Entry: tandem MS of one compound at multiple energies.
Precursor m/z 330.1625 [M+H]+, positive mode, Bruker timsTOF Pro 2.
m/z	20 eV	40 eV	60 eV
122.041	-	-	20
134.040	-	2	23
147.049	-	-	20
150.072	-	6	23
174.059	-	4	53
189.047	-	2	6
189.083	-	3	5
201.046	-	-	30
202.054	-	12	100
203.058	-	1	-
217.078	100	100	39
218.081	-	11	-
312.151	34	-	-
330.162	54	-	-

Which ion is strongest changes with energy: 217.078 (C12H10FN2O+) at the low end, 202.054 (C11H7FN2O+) at the high end.
FORMULA: C18H20FN3O2
SMILES: CCc1c(C(=O)N2CC(O)C3(CC3)C2)cnn1-c1ccc(F)cc1
